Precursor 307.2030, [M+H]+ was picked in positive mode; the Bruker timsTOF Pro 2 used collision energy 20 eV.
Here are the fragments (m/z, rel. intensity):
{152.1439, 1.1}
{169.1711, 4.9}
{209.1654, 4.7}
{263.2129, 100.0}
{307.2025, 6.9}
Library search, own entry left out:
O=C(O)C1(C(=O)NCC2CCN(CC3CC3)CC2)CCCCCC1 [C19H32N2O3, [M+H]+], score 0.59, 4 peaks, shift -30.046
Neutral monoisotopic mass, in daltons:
306.1943
Neutral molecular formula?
C17H26N2O3
Precursor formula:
C17H27N2O3+
Fragment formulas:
263.2129 C16H27N2O+, 209.1654 C12H21N2O+, 169.1711 C10H21N2+
rdbe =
6
Putative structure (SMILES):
C1C=CCC1(C(=O)O)C(=O)NCC1CCCN(CC2CC2)C1
